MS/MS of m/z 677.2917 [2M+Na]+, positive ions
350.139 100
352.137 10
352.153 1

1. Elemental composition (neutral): C16H25NO4S
2. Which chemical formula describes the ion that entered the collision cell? C32H50N2NaO8S2+
3. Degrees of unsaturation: 5
4. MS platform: Bruker timsTOF Pro 2
5. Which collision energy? 60 eV
6. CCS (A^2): 279.5
